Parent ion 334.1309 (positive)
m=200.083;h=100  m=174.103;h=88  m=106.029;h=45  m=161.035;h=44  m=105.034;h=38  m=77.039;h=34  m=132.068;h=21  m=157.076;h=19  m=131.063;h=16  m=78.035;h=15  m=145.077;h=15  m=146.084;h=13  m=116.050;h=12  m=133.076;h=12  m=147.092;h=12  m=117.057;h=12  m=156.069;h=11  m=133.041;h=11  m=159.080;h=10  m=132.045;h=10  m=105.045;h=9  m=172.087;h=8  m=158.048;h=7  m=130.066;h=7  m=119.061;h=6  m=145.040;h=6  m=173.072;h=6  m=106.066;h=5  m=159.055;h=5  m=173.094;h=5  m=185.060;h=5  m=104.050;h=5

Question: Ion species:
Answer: [M+H]+
Question: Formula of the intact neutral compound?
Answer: C18H15N5O2
Question: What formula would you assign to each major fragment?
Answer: 200.083 C11H10N3O+, 174.103 C10H12N3+, 161.035 C8H5N2O2+, 105.034 C7H5O+, 77.039 C6H5+
Question: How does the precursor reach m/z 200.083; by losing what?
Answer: C7H6N2O
Question: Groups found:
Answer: amide; benzene ring; furan; imidazole; pyrazole
Question: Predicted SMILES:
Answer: Cn1ccnc1-c1cccc(NC(=O)c2cc(-c3ccco3)[nH]n2)c1
Question: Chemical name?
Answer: 5-(furan-2-yl)-N-[3-(1-methyl-1H-imidazol-2-yl)phenyl]-1H-pyrazole-3-carboxamide
Question: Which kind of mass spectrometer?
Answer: Bruker timsTOF Pro 2
Question: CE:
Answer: 60 eV
Question: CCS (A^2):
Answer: 186.1
